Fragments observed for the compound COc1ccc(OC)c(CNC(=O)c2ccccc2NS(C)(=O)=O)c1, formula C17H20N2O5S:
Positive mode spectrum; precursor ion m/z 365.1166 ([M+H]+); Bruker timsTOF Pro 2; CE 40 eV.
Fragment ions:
77.039|50 "C6H5+"
91.055|175 "C7H7+"
119.041|54
121.065|999 "C8H9O+"
123.081|159 "C8H11O+"
151.076|739 "C9H11O2+"
166.087|63 "C9H12NO2+"
198.023|180 "C8H8NO3S+"
CCS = 179.3
